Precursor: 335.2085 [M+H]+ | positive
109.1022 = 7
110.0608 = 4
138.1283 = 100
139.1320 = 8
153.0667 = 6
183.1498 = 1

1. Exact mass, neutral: 334.2005
2. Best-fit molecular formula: C17H26N4O3
3. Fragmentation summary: 153.0667 C7H9N2O2+, 138.1283 C9H16N+, 109.1022 C8H13+
4. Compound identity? N-[(1-ethyl-2,4-dioxo-1,2,3,4-tetrahydropyrimidin-5-yl)methyl]-decahydroisoquinoline-1-carboxamide
5. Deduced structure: O=C(NCc1cn(CC)c(=O)[nH]c1=O)C1NCCC2CCCCC21
6. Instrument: Bruker timsTOF Pro 2
7. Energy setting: 40 eV
8. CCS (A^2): 182.6
